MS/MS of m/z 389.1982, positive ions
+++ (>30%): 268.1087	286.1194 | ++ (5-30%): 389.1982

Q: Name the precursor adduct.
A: [M+H]+
Q: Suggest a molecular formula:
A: C23H24N4O2
Q: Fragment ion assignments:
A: 268.1087 C15H14N3O2+
Q: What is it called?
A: N-ETHYL-5-(2-METHYLPROPYL)-4-OXO-N-PHENYL-4H,5H-PYRAZOLO[1,5-A]QUINOXALINE-2-CARBOXAMIDE
Q: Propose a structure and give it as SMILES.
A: CCN(C(=O)c1cc2c(=O)n(CC(C)C)c3ccccc3n2n1)c1ccccc1
Q: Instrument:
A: Orbitrap ID-X
Q: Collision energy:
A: 30% (normalized)
